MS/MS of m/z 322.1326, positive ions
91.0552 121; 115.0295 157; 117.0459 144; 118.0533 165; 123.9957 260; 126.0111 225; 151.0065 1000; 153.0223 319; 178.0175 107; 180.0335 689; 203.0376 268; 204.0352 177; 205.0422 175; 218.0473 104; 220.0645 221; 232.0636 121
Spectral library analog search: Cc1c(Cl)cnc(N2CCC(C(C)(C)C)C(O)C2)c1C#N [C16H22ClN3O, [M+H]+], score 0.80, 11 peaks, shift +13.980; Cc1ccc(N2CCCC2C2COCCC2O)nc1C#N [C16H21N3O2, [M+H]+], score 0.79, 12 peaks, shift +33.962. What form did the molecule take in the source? [M+H]+. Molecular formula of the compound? C16H20ClN3O2. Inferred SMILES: Cc1c(Cl)cnc(N2CCCC2C2COCCC2O)c1C#N. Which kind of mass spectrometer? Bruker timsTOF Pro 2. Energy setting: 60 eV. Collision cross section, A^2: 172.8.
